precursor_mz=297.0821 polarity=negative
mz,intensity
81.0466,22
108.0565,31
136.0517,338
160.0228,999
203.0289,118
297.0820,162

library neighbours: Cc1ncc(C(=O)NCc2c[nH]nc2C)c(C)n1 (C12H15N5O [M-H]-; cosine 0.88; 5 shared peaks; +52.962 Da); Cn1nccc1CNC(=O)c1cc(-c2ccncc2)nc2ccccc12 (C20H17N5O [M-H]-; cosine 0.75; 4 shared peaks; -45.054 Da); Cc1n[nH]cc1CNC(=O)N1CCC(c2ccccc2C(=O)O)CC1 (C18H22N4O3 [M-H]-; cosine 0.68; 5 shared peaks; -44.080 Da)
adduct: [M-H]-
neutral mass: 298.0888
candidate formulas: C15H14N4OS (+1.8 ppm), C13H21Cl2FO2 (-3.0 ppm), C14H16ClFN2O2 (+3.2 ppm), C17H12F2N2O (-8.0 ppm), C12H24ClO2PS (-9.9 ppm); 47 CHNOPSFCl formulas within 10 ppm
formula: C15H14N4OS
fragments: 203.0289 C10H7N2OS-, 160.0228 C9H6NS-, 136.0517 C6H6N3O-
rdbe: 11
smiles: Cc1cc(CNC(=O)c2cnc(-c3ccccc3)s2)[nH]n1
name: N-[(3-methyl-1H-pyrazol-5-yl)methyl]-2-phenyl-1,3-thiazole-5-carboxamide
instrument: Bruker timsTOF Pro 2
collision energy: 20/40/60 eV combined
ccs: 174.1
